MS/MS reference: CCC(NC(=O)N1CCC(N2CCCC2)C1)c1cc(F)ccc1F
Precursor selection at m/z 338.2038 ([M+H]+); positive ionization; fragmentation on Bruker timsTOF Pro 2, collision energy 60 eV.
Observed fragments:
**intense, above 30% of base peak** 127.0362, 139.0872
**moderate, 5-30%** 70.0660, 84.0816, 96.0816, 97.0402, 113.1079, 124.1129
**faint, below 5%** 72.0813, 82.0659, 85.0403, 101.0201, 107.0297, 137.0715, 167.1181
Ion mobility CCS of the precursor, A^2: 174.8
